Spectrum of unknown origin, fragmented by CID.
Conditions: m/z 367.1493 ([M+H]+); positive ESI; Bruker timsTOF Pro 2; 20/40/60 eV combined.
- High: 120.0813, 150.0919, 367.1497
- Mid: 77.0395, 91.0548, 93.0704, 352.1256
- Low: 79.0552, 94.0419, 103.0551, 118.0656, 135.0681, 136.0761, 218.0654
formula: C16H17F3N6O
groups: methoxy, pyridine, pyrimidine, trifluoromethyl
smiles: COc1c(C)cnc(CN(C)c2cc(C(F)(F)F)nc3ncnn23)c1C
